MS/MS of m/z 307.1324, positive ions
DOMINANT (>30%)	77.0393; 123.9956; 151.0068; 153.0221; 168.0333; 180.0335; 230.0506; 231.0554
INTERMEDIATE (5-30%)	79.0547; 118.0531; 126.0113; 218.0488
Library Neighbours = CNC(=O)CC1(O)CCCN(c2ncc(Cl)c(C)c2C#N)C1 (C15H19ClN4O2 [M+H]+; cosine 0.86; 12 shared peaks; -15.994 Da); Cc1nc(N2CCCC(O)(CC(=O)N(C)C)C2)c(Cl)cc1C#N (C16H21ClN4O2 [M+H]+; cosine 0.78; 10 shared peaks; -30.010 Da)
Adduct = [M+H]+
Neutral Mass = 306.1247
Candidate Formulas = C10H16F2N6O3 (-0.2 ppm), C15H19ClN4O (+1.3 ppm), C13H18N6OS (-3.8 ppm), C13H24ClN2O2P (-4.1 ppm), C12H22F4O2S (-8.3 ppm); 42 CHNOPSFCl formulas within 10 ppm
Formula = C15H19ClN4O
Smiles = Cc1c(Cl)cnc(N2CCCC(CC(N)=O)CC2)c1C#N
Instrument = Bruker timsTOF Pro 2
Collision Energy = 60 eV
Ccs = 168.0
